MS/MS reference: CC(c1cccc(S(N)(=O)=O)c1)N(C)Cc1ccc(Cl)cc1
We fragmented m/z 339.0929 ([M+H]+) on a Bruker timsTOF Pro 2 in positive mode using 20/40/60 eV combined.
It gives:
77.038 12 C6H5+
79.980 11 H2NO2S+
103.055 34 C8H7+
104.062 24 C8H8+
105.070 14 C8H9+
120.081 9 C8H10N+
125.016 100 C7H6Cl+
156.058 28 C8H11ClN+
184.043 84 C8H10NO2S+
339.094 14 C16H20ClN2O2S+
Collision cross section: 181.2
